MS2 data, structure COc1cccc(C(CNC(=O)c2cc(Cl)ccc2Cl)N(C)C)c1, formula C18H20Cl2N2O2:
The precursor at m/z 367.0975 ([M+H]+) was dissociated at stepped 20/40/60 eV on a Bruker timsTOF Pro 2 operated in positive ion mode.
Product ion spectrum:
367.099 : 5 <C18H21Cl2N2O2+>, 322.040 : 45 <C16H14Cl2NO2+>, 172.957 : 100 <C7H3Cl2O+>, 144.961 : 26 <C6H3Cl2+>, 108.984 : 4 <C6H2Cl+>
CCS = 187.9
